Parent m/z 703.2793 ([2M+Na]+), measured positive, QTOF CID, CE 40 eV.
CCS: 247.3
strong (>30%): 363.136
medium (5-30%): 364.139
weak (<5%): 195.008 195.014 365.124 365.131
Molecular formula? C16H24N2O4S. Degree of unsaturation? 6. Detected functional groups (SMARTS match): sulfone, urea, benzene ring, piperidine. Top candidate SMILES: CC1CCCN(C(=O)NCCOc2ccc(S(C)(=O)=O)cc2)C1.
